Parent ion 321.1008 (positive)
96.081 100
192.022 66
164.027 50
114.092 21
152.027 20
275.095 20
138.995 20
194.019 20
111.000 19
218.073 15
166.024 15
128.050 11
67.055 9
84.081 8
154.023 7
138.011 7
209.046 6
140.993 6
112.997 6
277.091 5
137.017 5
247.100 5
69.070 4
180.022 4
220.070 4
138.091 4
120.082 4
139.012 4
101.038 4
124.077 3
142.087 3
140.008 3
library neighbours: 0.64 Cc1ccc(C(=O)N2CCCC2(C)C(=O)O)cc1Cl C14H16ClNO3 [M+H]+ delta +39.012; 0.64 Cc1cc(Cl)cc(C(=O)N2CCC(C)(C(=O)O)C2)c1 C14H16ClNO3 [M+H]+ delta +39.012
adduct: [M+H]+
candidate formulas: C16H17ClN2O3 (+2.4 ppm), C10H17F4N2O3P (+7.0 ppm), C19H13FN2O2 (-8.1 ppm); 75 CHNOPSFCl formulas within 10 ppm
formula: C16H17ClN2O3
groups: carboxylic acid; secondary amine; benzene ring; aryl chloride
smiles: O=C(O)C1(NCc2cc(-c3ccc(Cl)cc3)no2)CCCC1
instrument: Bruker timsTOF Pro 2
collision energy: 40 eV
ccs: 182.8
